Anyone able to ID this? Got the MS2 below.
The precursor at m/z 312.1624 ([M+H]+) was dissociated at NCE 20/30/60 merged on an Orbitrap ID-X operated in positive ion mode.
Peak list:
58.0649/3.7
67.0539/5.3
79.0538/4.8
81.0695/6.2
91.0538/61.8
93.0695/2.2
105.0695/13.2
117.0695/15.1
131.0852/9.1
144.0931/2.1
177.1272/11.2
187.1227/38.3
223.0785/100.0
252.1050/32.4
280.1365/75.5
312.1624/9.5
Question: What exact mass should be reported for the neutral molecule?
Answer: 311.1555
Question: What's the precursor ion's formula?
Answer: C16H26NO3S+
Question: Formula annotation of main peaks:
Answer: 280.1365 C15H22NO2S+, 223.0785 C12H15O2S+, 91.0538 C7H7+
Question: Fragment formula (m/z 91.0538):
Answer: C7H7+
Question: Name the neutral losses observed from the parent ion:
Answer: CH4O (methanol) to 280.1365
Question: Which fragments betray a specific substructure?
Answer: 91.0538 = benzyl/tropylium
Question: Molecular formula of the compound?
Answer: C16H25NO3S
Question: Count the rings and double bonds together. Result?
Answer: 5
Question: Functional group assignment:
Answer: methoxy, sulfonamide, benzene ring
Question: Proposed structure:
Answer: COCCCNS(=O)(=O)c1ccc(C2CCCCC2)cc1
Question: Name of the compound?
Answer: 4-cyclohexyl-N-(3-methoxypropyl)benzenesulfonamide
